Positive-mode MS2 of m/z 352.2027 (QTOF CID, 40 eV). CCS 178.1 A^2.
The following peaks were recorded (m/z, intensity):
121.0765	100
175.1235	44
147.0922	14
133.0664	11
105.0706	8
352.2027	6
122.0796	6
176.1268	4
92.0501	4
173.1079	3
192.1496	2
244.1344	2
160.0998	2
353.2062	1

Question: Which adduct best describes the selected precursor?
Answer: [M+H]+
Question: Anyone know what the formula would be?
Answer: C21H25N3O2
Question: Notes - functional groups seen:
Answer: amide, aniline nitrogen, benzene ring, pyridine, piperidine
Question: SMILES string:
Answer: Cc1ccc(N2CCC(NC(=O)C3COc4ccccc4C3)CC2)nc1
